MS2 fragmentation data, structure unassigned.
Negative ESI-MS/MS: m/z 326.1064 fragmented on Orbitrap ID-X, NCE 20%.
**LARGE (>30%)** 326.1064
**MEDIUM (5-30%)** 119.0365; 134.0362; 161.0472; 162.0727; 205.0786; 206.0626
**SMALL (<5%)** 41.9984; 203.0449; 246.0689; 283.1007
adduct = [M-H]-
formula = C16H14FN5O2
smiles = CC(NC(=O)Cc1nnc(-c2cnccn2)o1)c1ccc(F)cc1
name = N-[1-(4-FLUOROPHENYL)ETHYL]-2-[5-(PYRAZIN-2-YL)-1,3,4-OXADIAZOL-2-YL]ACETAMIDE
